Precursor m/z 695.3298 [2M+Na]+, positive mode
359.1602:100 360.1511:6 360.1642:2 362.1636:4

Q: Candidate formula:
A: C18H20N6O
Q: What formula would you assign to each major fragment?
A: 359.1602 C18H20N6NaO+
Q: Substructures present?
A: amide, benzene ring, pyrazole
Q: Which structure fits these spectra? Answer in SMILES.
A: CCc1c(C(=O)N2CCn3c(C)nnc3C2)cnn1-c1ccccc1
Q: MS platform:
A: Bruker timsTOF Pro 2
Q: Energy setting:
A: 40 eV
